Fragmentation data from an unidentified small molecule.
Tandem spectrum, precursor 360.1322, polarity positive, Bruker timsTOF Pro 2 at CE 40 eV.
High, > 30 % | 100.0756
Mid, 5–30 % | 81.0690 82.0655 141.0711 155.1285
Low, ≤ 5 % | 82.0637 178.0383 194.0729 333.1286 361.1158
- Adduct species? [M+Na]+
- Top-ranked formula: C19H19N3O3
- Which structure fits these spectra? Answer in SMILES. O=C(Cc1ccc2ccccc2c1)NC1(c2ncon2)CCOCC1
- Name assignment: 2-(naphthalen-2-yl)-N-[4-(1,2,4-oxadiazol-3-yl)oxan-4-yl]acetamide
